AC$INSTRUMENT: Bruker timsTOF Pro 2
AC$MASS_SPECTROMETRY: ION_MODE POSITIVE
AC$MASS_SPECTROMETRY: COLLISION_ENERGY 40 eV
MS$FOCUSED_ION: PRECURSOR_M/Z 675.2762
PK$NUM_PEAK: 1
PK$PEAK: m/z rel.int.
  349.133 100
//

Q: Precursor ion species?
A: [2M+Na]+
Q: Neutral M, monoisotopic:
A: 326.1431
Q: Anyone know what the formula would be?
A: C19H19FN2O2
Q: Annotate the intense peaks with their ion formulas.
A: 349.133 C19H19FN2NaO2+
Q: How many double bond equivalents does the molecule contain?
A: 11
